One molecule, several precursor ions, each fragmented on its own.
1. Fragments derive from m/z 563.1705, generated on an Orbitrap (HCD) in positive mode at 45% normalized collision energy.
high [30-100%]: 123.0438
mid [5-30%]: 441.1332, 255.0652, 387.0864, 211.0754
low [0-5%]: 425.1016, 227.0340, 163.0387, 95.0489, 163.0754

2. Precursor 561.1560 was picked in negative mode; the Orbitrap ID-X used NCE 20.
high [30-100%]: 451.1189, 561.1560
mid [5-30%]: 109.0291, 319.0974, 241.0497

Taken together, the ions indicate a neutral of 562.1632 from 563.1705 as [M+H]+; 562.1633 from 561.1560 as [M-H]-.
Formula: C34H26O8
Fragments: from the [M-H]- precursor, 451.1189 C28H19O6-; 319.0974 C20H15O4-; 241.0497 C14H9O4-; 109.0291 C6H5O2-
Np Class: Shikimates and Phenylpropanoids; Isoflavonoids; 2-arylbenzofurans
Smiles: CC1=CC2c3c(O)cc(-c4cc5ccc(O)cc5o4)cc3OC3(c4ccc(O)cc4O)Oc4cc(O)ccc4C(C1)C23
Name: Albanol A
